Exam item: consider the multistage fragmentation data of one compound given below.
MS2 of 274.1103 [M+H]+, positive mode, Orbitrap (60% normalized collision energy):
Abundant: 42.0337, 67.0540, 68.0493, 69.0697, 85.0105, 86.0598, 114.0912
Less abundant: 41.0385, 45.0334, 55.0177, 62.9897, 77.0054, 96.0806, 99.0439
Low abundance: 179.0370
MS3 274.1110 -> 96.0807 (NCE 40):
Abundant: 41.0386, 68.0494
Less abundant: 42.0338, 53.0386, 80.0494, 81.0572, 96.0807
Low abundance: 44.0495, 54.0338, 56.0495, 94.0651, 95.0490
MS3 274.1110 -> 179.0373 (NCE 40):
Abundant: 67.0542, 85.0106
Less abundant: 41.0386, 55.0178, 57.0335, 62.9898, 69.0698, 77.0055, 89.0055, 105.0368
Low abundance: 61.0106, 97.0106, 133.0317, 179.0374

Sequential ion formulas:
C12H20NO4S+ -(C6H10O4S)-> C6H10N+
formula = C12H19NO4S
smiles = O=C(C1CCCCS1(=O)=O)N1CCOCC12CC2
